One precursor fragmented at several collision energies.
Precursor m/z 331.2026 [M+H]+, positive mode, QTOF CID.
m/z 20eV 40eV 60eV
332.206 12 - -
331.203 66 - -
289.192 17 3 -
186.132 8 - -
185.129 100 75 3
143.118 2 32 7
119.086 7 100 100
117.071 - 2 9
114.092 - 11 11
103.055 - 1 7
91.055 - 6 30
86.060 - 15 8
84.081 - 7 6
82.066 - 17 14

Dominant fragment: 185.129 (C9H17N2O2+) at low energy, 119.086 (C9H11+) at high energy.
{"fragments": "289.192 C17H25N2O2+, 185.129 C9H17N2O2+, 143.118 C7H15N2O+, 119.086 C9H11+, 114.092 C6H12NO+, 91.055 C7H7+, 86.060 C4H8NO+, 82.066 C5H8N+", "formula": "C19H26N2O3", "smiles": "C1CC2OCCN(C(C)=O)C2CN1C(=O)Cc1cc(C)ccc1C"}
